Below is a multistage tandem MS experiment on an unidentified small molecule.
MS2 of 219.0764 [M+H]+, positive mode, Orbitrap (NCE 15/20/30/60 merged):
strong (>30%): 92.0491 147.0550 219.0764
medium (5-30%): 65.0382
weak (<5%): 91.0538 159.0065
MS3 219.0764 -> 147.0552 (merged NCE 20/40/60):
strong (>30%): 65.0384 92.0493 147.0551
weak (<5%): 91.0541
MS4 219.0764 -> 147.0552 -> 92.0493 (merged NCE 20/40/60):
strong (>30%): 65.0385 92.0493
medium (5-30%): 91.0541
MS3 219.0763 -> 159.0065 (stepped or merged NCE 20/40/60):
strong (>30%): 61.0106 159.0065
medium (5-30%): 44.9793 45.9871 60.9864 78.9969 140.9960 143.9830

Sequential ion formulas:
C11H11N2O3+ -(C3H4O2)-> C8H7N2O+ -(C2HNO)-> C6H6N+
C11H11N2O3+ -(C2H8N2)-> C9H3O3+
Formula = C11H10N2O3
Name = 3-(4-oxocinnolin-1(4H)-yl)propanoic acid
Smiles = O=C(O)CCn1ncc(=O)c2ccccc21
